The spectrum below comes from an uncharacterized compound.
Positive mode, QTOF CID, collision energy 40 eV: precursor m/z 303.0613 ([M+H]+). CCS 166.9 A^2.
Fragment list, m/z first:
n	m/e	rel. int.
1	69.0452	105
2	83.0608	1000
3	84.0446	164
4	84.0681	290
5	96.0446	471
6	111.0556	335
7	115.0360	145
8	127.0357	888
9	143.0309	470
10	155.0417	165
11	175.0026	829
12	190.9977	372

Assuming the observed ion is [M+H]+, M is 303.0613 - 1.0073 = 302.0540 Da.
Formula: C12H12F2N2O3S, +1.2 ppm, RDBE 7 (one of 67 candidates at 10 ppm).
Key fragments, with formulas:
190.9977 C7H5F2O2S+, loss of C5H8N2O
175.0026 C7H5F2OS+, loss of C5H8N2O2
127.0357 C7H5F2+, loss of C5H8N2O3S
115.0360 C6H5F2+, loss of C6H8N2O3S
111.0556 C5H7N2O+, loss of C7H6F2O2S
96.0446 C5H6NO+, loss of C7H7F2NO2S
84.0681 C4H8N2+, loss of C8H5F2O3S
84.0446 C4H6NO+, loss of C8H7F2NO2S
83.0608 C4H7N2+, loss of C8H6F2O3S
Structural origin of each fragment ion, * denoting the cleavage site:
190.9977 *S(=O)(=O)c1cc(F)c(C)cc1F
127.0357 *c1cc(F)c(C)cc1F
115.0360 *c1cc(F)c(*)cc1F
111.0556 *NCc1ocnc1C
Record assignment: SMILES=Cc1cc(F)c(S(=O)(=O)NCc2ocnc2C)cc1F; formula=C12H12F2N2O3S
